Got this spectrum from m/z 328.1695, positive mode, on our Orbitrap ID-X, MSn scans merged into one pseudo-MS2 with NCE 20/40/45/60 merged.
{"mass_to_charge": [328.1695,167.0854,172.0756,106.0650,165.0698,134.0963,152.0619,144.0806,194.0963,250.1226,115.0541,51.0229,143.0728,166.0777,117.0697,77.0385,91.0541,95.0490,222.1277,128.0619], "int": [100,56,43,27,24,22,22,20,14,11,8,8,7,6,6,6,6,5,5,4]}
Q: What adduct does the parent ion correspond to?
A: [M+H]+
Q: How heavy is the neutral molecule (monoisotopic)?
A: 327.1623
Q: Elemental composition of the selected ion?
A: C23H22NO+
Q: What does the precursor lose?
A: C6H6 (benzene) to 250.1226
Q: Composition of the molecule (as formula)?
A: C23H21NO
Q: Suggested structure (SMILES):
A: O=C(C(c1ccccc1)c1ccccc1)N1CCCc2ccccc21
